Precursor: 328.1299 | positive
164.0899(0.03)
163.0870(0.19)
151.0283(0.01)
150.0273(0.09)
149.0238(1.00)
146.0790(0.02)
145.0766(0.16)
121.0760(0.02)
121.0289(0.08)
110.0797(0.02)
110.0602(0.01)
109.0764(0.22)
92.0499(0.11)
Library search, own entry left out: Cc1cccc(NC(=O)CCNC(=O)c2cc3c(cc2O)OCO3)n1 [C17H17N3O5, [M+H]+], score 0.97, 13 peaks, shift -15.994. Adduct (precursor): [M+H]+. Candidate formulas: C17H23ClFNS (+0.8 ppm), C17H17N3O4 (+2.2 ppm), C15H22FN3S2 (-4.0 ppm), C9H19ClF5N5 (-7.0 ppm), C17H20ClF2NO (+7.6 ppm); 50 CHNOPSFCl formulas within 10 ppm. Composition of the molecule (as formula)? C17H17N3O4. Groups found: amide; benzene ring; pyridine. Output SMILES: c12cc(C(=O)NCCC(=O)Nc3cccc(C)n3)ccc1OCO2. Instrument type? Bruker timsTOF Pro 2. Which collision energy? 40 eV. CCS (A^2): 179.3.
